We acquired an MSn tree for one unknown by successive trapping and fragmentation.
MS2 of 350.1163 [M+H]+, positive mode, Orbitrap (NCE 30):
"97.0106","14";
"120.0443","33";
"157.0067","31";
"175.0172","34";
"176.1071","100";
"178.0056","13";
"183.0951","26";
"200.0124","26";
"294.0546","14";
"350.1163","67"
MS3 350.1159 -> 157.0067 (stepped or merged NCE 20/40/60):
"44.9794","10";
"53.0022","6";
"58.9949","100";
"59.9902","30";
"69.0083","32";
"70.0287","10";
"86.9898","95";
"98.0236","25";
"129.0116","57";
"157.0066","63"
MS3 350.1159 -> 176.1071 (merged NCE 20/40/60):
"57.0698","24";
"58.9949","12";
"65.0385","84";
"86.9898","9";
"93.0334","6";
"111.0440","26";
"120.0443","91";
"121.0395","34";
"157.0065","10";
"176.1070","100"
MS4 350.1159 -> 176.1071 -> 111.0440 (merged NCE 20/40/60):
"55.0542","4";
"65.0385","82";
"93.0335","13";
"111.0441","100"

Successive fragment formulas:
C16H20N3O4S+ -(C11H15NO2)-> C5H5N2O2S+
C16H20N3O4S+ -(C5H6N2O3S)-> C11H14NO+
formula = C16H19N3O4S
smiles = CCCCOc1ccc(C=NNC2=NC(=O)C(CC(=O)O)S2)cc1
